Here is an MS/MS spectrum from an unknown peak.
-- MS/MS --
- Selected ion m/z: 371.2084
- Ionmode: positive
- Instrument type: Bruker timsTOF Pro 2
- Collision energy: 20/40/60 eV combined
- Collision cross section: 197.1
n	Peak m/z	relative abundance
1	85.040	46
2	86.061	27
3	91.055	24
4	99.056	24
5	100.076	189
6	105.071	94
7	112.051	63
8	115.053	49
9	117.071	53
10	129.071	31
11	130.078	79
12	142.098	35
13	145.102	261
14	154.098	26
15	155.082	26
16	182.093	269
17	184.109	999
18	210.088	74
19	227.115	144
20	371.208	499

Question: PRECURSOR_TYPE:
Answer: [M+H]+
Question: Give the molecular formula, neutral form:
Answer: C20H26N4O3
Question: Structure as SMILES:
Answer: Cc1nnc(C2CN(C(=O)NC3CC(c4ccccc4C)C3)CC(C)O2)o1
